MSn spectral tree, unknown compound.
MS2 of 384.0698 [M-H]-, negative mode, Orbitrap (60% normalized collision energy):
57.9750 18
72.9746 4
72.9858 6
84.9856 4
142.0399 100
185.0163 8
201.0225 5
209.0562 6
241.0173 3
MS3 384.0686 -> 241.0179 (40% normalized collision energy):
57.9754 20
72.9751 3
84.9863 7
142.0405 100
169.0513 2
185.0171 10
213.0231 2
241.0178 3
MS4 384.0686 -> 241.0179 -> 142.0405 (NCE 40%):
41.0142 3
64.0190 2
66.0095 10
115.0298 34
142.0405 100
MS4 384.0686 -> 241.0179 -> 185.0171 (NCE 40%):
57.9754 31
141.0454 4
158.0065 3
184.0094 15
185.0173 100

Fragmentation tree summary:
C16H14N7OS2- -(C5H9N3S)-> C11H5N4OS- -(CN2O)-> C10H5N2S-
{"formula": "C16H15N7OS2", "smiles": "CC(C)c1nnc(NC(=O)CSc2nnc3c(n2)[nH]c2ccccc23)s1"}
